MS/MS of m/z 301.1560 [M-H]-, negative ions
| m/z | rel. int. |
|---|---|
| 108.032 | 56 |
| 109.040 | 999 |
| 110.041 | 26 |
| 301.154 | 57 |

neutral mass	302.1630
formula	C17H22N2O3
groups	amide, alcohol, pyridine
smiles	O=C(CC12CC3CC(CC(O)(C3)C1)C2)Nc1cnccc1O
instrument	Bruker timsTOF Pro 2
collision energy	40 eV
ccs	182.1
